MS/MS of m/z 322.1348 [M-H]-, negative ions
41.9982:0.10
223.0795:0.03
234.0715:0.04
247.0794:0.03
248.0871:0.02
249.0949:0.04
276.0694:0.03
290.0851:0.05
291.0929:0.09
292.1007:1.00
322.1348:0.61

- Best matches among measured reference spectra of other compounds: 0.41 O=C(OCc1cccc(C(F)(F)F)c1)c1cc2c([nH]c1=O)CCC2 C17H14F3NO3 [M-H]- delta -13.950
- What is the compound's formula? C19H18FN3O
- Note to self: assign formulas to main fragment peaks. 292.1007 C18H13FN2O-, 291.0929 C18H12FN2O-, 290.0851 C18H11FN2O-, 276.0694 C17H9FN2O-, 249.0949 C17H12FN-, 234.0715 C16H9FN-, 41.9982 CNO-
- What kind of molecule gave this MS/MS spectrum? Indoles and derivatives / Indoles
- Structure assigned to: Rucaparib
- Any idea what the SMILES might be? CNCc1ccc(-c2[nH]c3cc(F)cc4c3c2CCNC4=O)cc1
- Instrument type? Orbitrap ID-X, MSn scans merged into one pseudo-MS2
- CE: NCE 20/40/45/60 merged
